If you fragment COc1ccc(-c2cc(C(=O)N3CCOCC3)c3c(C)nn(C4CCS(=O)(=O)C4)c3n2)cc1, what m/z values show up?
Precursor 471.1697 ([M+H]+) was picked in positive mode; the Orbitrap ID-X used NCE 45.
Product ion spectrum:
<mass>119.0162 238.0977 266.0925 353.1610 356.1067 379.1768 384.1018 471.1701</mass>
<abundance>6 6 7 100 9 4 4 11</abundance>
<assignment>"C4H7O2S+" "C14H12N3O+" "C15H12N3O2+" "C19H21N4O3+" "C18H18N3O3S+" "C21H23N4O3+" "C19H18N3O4S+" "C23H27N4O5S+"</assignment>
